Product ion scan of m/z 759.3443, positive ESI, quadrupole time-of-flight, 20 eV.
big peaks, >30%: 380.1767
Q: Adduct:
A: [2M+H]+
Q: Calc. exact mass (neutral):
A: 379.1678
Q: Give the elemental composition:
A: C17H25N5O3S
Q: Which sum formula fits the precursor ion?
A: C34H51N10O6S2+
